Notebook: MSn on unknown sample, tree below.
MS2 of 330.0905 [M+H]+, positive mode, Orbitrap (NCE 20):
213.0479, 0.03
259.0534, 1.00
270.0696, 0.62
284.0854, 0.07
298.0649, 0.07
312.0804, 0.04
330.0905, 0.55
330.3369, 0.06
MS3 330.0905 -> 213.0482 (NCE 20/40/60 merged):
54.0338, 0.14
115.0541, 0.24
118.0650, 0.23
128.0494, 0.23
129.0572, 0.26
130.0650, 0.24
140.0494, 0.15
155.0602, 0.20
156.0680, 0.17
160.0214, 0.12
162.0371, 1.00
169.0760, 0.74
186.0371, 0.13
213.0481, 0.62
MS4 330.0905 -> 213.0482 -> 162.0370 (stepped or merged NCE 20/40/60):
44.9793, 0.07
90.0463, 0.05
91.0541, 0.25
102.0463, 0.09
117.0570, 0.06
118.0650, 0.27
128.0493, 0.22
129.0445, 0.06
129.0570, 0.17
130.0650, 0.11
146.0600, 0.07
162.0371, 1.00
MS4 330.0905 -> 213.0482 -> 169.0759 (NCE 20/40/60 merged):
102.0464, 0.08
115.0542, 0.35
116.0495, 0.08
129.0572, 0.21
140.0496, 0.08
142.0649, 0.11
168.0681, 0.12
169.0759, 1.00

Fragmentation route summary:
C16H16N3O3S+ -(C4H7NO3)-> C12H9N2S+ -(C3HN)-> C9H8NS+
C16H16N3O3S+ -(C4H7NO3)-> C12H9N2S+ -(CS)-> C11H9N2+
formula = C16H15N3O3S
smiles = COC(=O)CNC(=O)c1csc(-c2cc3ccccc3n2C)n1
